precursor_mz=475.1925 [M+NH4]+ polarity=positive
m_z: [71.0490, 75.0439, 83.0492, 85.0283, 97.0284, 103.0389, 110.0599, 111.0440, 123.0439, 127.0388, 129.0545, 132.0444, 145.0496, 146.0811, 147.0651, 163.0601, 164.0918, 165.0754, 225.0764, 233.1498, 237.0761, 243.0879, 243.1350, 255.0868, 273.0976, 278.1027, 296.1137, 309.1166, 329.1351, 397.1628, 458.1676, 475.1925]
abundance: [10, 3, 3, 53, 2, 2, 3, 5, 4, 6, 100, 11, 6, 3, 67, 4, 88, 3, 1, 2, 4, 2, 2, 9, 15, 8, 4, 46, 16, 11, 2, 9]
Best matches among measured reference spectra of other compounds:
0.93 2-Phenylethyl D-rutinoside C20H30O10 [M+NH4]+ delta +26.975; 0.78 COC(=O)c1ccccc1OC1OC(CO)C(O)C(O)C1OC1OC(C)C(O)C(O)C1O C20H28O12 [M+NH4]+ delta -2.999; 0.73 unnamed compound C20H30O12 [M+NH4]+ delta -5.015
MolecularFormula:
C20H27NO11
Fragment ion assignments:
309.1166 C12H21O9+; 273.0976 C12H17O7+; 255.0868 C12H15O6+; 147.0651 C6H11O4+; 132.0444 C8H6NO+; 129.0545 C6H9O3+; 85.0283 C4H5O2+; 71.0490 C4H7O+
Total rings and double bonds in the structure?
8
Name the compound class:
Organooxygen compounds / Carbohydrates and carbohydrate conjugates
Q: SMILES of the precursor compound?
CC1OC(OC2C(OC(C#N)c3ccc(O)cc3)OC(CO)C(O)C2O)C(O)C(O)C1O
MS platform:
Orbitrap ID-X
Energy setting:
NCE 15
